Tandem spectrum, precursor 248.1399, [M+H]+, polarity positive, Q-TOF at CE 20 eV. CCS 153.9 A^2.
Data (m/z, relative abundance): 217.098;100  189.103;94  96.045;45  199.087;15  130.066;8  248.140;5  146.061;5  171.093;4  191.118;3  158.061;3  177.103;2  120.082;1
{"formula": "C13H17N3O2", "groups": "amide; lactam; aniline nitrogen; benzene ring", "smiles": "CNC(=O)c1ccccc1NC1CCN(C)C1=O", "name": "N-methyl-2-[(1-methyl-2-oxopyrrolidin-3-yl)amino]benzamide"}
